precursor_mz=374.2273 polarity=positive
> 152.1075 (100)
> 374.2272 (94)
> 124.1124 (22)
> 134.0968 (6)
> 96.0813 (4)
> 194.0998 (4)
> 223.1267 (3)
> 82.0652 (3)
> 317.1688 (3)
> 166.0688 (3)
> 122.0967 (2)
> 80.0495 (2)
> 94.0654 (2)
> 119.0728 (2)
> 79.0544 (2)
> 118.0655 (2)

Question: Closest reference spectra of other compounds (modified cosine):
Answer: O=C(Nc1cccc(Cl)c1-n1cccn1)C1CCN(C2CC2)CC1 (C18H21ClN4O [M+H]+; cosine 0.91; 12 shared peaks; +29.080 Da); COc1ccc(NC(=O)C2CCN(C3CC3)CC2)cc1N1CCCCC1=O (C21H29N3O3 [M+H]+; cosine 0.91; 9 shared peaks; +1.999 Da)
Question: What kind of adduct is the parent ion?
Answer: [M+H]+
Question: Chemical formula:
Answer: C21H31N3OS
Question: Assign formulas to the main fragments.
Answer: 223.1267 C12H19N2S+, 194.0998 C11H16NS+, 152.1075 C9H14NO+, 134.0968 C9H12N+, 124.1124 C8H14N+, 96.0813 C6H10N+, 82.0652 C5H8N+
Question: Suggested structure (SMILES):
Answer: C1CC1N1CCC(C(=O)N2CCCC(c3nc4c(s3)CCCC4)C2)CC1
Question: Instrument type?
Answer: Bruker timsTOF Pro 2
Question: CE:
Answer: stepped 20/40/60 eV
Question: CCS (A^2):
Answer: 192.6
